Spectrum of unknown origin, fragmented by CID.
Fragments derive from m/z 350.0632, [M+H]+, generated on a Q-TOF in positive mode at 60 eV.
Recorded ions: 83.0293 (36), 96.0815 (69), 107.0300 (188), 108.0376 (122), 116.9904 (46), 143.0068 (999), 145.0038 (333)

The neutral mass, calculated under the [M+H]+ assumption, is 350.0632 - 1.0073 = 349.0559 Da.
Formula: C14H17ClFNO4S, +2.4 ppm, RDBE 6 (one of 106 candidates at 10 ppm).
Candidate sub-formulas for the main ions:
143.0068 C7H5ClF+, loss of C7H13NO4S
108.0376 C7H5F+, loss of C7H13ClNO4S
107.0300 C7H4F+, loss of C7H14ClNO4S
96.0815 C6H10N+, loss of C8H8ClFO4S
Cleaved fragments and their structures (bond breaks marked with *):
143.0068 *Cc1c(F)cccc1Cl
108.0376 *Cc1c(*)cccc1F
107.0300 *Cc1c(*)cccc1F
96.0815 *C1CCN(*)CC1C
Result: 1-[(2-chloro-6-fluorophenyl)methanesulfonyl]-3-methylpiperidine-4-carboxylic acid | C14H17ClFNO4S | CC1CN(S(=O)(=O)Cc2c(F)cccc2Cl)CCC1C(=O)O
